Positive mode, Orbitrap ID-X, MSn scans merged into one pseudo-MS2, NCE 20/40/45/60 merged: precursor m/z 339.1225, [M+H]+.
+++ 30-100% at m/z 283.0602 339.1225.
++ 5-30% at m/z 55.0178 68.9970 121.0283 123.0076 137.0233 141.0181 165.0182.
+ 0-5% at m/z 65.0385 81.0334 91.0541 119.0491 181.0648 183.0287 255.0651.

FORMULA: C20H18O5
FRAGMENTS: 283.0602 C16H11O5+, 255.0651 C15H11O4+, 91.0541 C7H7+, 55.0178 C3H3O+
NP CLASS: Shikimates and Phenylpropanoids / Isoflavonoids
SMILES: CC1(C)CCc2c(cc3occ(-c4ccc(O)cc4)c(=O)c3c2O)O1
NAME: Dihydroalpinumisoflavone
MAIN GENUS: Erythrina
